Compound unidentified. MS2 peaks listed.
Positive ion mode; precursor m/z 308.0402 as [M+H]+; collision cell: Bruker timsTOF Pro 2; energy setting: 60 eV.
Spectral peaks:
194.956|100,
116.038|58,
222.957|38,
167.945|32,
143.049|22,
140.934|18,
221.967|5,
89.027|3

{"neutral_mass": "307.0320", "formula": "C13H14BrN3O", "rdbe": "8", "smiles": "O=C(NCC1CCC1)c1cc(Br)cc2[nH]cnc12", "name": "6-bromo-N-(cyclobutylmethyl)-1H-1,3-benzodiazole-4-carboxamide"}
